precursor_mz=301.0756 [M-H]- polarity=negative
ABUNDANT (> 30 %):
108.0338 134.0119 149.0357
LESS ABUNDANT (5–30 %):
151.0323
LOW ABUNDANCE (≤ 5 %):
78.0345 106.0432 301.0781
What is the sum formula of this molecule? C16H15ClN2O2. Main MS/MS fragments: 149.0357 C7H5N2O2-; 134.0119 C6H2N2O2-; 108.0338 C5H4N2O-; 78.0345 C5H4N-. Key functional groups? amide; benzene ring; pyridine; aryl chloride. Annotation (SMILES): Cn1cc(NC(=O)C2(c3cccc(Cl)c3)CC2)ccc1=O. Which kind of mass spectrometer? Bruker timsTOF Pro 2. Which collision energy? 40 eV. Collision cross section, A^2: 176.5.
